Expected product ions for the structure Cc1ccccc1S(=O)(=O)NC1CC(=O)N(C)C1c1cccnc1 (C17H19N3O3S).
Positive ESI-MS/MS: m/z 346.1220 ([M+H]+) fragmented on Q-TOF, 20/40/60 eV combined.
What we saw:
{(91.055 29%) | (93.058 2%) | (117.058 4%) | (118.066 6%) | (119.062 3%) | (121.077 8%) | (131.061 3%) | (132.068 2%) | (133.076 5%) | (155.017 3%) | (175.088 12%) | (190.098 7%) | (346.123 100%)}
